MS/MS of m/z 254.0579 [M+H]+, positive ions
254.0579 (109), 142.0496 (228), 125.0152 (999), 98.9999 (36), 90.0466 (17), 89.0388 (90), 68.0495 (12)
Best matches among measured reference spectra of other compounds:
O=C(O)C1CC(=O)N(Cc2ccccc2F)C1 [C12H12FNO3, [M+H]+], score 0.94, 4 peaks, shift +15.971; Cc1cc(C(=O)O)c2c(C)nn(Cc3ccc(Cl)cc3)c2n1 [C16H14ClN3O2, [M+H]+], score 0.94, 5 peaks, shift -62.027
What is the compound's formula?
C12H12ClNO3
Characteristic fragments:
125.0152 = chlorobenzyl
Tentative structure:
O=C(O)C1CC(=O)N(Cc2ccc(Cl)cc2)C1
Compound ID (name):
1-(4-chlorobenzyl)-5-oxopyrrolidine-3-carboxylic acid
Instrument:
Orbitrap ID-X
Which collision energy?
merged NCE 20/30/60
